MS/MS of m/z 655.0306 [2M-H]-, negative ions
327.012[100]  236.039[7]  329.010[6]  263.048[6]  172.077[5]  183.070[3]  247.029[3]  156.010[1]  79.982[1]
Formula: C12H12N2O5S2
Groups: sulfonamide, benzene ring
Smiles: NS(=O)(=O)c1ccc(Oc2ccc(S(N)(=O)=O)cc2)cc1
Instrument: Bruker timsTOF Pro 2
Collision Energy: 60 eV
Ccs: 235.0
